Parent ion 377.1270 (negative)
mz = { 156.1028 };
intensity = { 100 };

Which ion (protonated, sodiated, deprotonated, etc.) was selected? [M-H]-. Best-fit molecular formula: C19H23ClN2O4. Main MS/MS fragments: 156.1028 C8H14NO2-. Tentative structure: O=C(O)CCC1CCCN(C(=O)C2CCN(c3ccc(Cl)cc3)C2=O)C1. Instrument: Bruker timsTOF Pro 2. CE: 60 eV. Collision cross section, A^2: 201.9.
